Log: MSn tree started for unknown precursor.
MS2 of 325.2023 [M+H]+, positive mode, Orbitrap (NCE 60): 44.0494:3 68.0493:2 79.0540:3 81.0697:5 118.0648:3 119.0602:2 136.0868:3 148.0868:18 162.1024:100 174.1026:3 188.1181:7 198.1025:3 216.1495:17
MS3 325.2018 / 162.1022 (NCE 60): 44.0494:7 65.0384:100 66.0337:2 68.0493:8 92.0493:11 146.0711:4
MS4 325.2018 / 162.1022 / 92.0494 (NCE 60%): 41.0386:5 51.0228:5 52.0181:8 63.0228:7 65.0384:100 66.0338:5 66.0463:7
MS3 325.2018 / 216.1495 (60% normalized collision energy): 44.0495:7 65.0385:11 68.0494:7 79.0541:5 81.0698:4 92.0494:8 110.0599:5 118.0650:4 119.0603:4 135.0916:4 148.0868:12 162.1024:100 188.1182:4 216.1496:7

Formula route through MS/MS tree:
C19H25N4O+, minus C10H13NO gives C9H12N3+, minus C3H6N2 gives C6H6N+
C19H25N4O+, minus C6H7NO gives C13H18N3+
- Molecular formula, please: C19H24N4O
- Enter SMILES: Cc1cccc(OCC2CCCN(c3cc(C4CC4)ncn3)C2)n1
